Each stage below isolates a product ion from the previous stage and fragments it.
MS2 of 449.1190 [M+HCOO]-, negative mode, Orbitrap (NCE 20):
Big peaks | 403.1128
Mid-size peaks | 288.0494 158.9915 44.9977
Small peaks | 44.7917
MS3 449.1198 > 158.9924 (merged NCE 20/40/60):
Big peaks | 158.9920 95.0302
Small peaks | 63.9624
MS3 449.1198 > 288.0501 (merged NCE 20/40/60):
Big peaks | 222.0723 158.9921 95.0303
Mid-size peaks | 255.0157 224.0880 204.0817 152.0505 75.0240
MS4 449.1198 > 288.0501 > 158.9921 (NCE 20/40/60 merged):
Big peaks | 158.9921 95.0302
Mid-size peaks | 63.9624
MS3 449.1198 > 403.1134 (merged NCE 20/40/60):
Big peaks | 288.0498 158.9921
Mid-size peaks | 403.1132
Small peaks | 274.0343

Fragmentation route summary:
C21H22FN2O6S- -(C15H18N2O4)-> C6H4FO2S-
C21H22FN2O6S- -(C6H11NO4)-> C15H11FNO2S- -(C9H7N)-> C6H4FO2S-
C21H22FN2O6S- -(CH2O2)-> C20H20FN2O4S-
1. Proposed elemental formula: C20H21FN2O4S
2. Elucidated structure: COCCCNC(=O)Cn1cc(S(=O)(=O)c2ccc(F)cc2)c2ccccc21
